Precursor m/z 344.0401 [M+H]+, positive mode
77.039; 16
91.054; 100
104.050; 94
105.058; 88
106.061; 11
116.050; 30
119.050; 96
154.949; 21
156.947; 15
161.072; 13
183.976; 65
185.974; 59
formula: C16H14BrN3O
fragments: 183.976 C7H7BrN+, 154.949 C6H4Br+, 105.058 C7H7N+, 104.050 C7H6N+, 91.054 C7H7+
smiles: c1cc(NCc2nnc(-c3ccccc3C)o2)ccc1Br
instrument: Bruker timsTOF Pro 2
collision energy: 60 eV
ccs: 172.8
